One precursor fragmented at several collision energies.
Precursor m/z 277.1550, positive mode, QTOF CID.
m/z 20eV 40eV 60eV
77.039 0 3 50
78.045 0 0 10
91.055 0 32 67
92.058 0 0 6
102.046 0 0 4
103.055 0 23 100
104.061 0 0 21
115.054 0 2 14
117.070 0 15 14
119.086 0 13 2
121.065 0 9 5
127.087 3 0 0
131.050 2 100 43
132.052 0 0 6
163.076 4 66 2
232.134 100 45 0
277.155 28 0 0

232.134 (C14H18NO2+) dominates at low energy and 103.055 (C8H7+) at high energy.
adduct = [M+H]+
fragments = 232.134 C14H18NO2+, 163.076 C10H11O2+, 131.050 C9H7O+, 119.086 C9H11+, 117.070 C9H9+, 115.054 C9H7+, 103.055 C8H7+, 91.055 C7H7+
formula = C15H20N2O3
smiles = COC(=O)c1ccc(CCN2CCCC2C(N)=O)cc1
